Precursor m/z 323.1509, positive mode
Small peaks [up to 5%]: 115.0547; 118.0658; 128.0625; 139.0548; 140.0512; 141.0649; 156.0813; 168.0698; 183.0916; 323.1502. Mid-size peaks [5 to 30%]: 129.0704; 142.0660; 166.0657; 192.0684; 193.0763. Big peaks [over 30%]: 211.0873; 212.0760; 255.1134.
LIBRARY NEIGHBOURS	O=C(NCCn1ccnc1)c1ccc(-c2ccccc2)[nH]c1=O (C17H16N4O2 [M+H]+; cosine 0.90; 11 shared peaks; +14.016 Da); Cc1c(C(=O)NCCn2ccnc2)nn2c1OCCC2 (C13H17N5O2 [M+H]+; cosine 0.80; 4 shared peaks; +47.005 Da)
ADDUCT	[M+H]+
NEUTRAL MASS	322.1430
CANDIDATE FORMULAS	C18H18N4O2 (+2.0 ppm), C18H26OS2 (+3.5 ppm), C15H22ClF3N2 (+3.9 ppm); 39 CHNOPSFCl formulas within 10 ppm
FORMULA	C18H18N4O2
FRAGMENTS	255.1134 C15H15N2O2+, 211.0873 C13H11N2O+, 193.0763 C13H9N2+, 166.0657 C12H8N+, 142.0660 C10H8N+
SMILES	Cc1cccc(-c2ccc(C(=O)NCCn3ccnc3)c(=O)[nH]2)c1
INSTRUMENT	Bruker timsTOF Pro 2
COLLISION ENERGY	stepped 20/40/60 eV
CCS	185.4
